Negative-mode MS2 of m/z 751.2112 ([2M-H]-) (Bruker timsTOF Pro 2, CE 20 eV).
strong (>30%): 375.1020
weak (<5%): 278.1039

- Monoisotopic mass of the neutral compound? 376.1093
- Suggest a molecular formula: C18H20N2O5S
- Peak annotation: 375.1020 C18H19N2O5S-
